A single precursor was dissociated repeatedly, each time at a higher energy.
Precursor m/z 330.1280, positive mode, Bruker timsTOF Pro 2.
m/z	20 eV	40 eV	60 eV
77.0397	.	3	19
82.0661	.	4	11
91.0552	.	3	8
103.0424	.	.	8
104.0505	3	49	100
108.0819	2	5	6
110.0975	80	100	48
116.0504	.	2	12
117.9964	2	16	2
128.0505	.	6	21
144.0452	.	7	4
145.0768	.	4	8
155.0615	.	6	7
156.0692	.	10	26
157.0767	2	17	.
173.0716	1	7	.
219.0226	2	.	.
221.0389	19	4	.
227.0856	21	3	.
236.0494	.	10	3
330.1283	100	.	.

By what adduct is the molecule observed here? [M+H]+
Chemical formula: C17H19N3O2S
Which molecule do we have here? 5-[(2-phenylpyrimidin-5-yl)sulfonyl]-5-azaspiro[2.5]octane
Structure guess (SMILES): c1nc(-c2ccccc2)ncc1S(=O)(=O)N1CCCC2(CC2)C1
